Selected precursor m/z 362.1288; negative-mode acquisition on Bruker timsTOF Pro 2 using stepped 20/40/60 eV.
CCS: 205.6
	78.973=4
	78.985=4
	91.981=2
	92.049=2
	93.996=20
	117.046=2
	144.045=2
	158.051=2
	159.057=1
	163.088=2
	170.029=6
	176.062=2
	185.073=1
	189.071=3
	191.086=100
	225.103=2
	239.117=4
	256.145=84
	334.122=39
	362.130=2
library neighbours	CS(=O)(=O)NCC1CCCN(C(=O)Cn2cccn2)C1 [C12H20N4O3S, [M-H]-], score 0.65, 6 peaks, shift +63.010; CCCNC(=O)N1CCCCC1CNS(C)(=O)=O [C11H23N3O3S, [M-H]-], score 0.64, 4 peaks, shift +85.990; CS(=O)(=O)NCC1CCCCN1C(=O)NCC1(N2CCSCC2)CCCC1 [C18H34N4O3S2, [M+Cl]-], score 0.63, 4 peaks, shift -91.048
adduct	[M-H]-
candidate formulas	C11H22ClN9OS (+1.2 ppm), C16H21N5O3S (-1.2 ppm), C16H19ClFN7 (-3.8 ppm); 87 CHNOPSFCl formulas within 10 ppm
formula	C16H21N5O3S
fragments	191.086 C7H15N2O2S-, 93.996 CH4NO2S-, 78.985 CH3O2S-, 78.973 HNO2S-
smiles	CS(=O)(=O)NCC1CCCN(C(=O)c2cn(-c3ccccc3)nn2)C1
